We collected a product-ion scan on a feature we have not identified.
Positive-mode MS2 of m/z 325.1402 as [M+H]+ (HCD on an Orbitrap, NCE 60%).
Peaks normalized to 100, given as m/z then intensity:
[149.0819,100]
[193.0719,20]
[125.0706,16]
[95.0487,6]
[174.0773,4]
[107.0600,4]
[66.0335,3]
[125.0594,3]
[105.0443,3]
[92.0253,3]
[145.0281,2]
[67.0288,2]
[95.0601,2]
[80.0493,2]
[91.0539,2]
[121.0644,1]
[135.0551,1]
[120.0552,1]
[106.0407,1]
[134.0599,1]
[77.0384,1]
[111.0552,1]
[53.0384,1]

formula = C16H16N6O2
smiles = COc1cccc(C=NNC(=O)c2nc3nc(C)cc(C)n3n2)c1
